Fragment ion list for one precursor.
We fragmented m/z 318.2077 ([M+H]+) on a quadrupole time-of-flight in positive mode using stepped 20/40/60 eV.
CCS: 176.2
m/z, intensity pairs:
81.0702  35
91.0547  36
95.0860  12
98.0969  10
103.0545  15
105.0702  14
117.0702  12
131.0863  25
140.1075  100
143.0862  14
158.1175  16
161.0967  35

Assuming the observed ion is [M+H]+, M is 318.2077 - 1.0073 = 317.2004 Da.
Note: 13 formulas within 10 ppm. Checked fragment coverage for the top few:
C12H27N7OS +2.0 ppm, 69%
C19H27NO3 +4.2 ppm, 100%
C14H25F2N5O -7.2 ppm, 69%
C13H28N5O2P +7.4 ppm, 69%
C12H24FN7O2 +9.1 ppm, 69%
C19H27NO3 was retained as the molecular formula: +4.2 ppm, RDBE 7, best fragment agreement.
Candidate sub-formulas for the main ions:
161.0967 C11H13O+, loss of C8H15NO2
158.1175 C8H16NO2+, loss of C11H12O
143.0862 C11H11+, loss of C8H17NO3
140.1075 C8H14NO+, loss of C11H14O2
131.0863 C10H11+, loss of C9H17NO3
105.0702 C8H9+, loss of C11H19NO3
103.0545 C8H7+, loss of C11H21NO3
91.0547 C7H7+, loss of C12H21NO3
81.0702 C6H9+, loss of C13H19NO3
On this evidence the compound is 2-(1-hydroxycyclohexyl)-N-(4-phenyloxan-4-yl)acetamide (C19H27NO3), SMILES O=C(CC1(O)CCCCC1)NC1(c2ccccc2)CCOCC1.
Positional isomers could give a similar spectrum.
